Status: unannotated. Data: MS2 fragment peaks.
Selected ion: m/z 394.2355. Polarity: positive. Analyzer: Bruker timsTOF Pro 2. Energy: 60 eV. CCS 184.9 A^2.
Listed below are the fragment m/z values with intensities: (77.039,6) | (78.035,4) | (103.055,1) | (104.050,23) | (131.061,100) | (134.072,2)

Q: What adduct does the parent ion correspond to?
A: [M+H]+
Q: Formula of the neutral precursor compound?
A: C21H27N7O
Q: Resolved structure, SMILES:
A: Cc1nc(C(=O)N(C)C)nc(N2CCC(NCc3cccn4nccc34)C2)c1C
